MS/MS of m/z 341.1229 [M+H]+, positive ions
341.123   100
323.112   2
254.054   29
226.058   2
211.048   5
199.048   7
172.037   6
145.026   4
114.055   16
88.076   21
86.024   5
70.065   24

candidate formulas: C18H17FN4S (-0.5 ppm), C11H17N8O3P (-1.5 ppm), C15H15F3N4O2 (+2.7 ppm), C16H21ClN2O4 (-9.9 ppm); 77 CHNOPSFCl formulas within 10 ppm
formula: C15H15F3N4O2
diagnostic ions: 70.065 = pyrrolinium (proline/pyrrolidine immonium)
groups: alcohol; urea; benzene ring; pyrrolidine; pyrazole; trifluoromethyl
smiles: O=C(Nc1cnn(-c2ccc(C(F)(F)F)cc2)c1)N1CCC(O)C1
name: 3-hydroxy-N-{1-[4-(trifluoromethyl)phenyl]-1H-pyrazol-4-yl}pyrrolidine-1-carboxamide
instrument: Bruker timsTOF Pro 2
collision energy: 20/40/60 eV combined
ccs: 185.2
